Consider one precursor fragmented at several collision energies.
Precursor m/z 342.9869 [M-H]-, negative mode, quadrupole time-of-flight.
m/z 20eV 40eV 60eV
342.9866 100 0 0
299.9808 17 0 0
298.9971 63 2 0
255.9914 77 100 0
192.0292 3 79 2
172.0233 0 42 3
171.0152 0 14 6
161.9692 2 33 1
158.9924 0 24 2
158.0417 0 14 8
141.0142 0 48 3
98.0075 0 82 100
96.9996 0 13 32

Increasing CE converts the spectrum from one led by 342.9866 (C12H8FN2O5S2-) to one led by 98.0075 (C4H4NS-).
From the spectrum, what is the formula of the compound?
C12H9FN2O5S2
Compound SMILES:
OC(=O)c1cc(F)cc(S(=O)(=O)Nc2ccsc2C(N)=O)c1
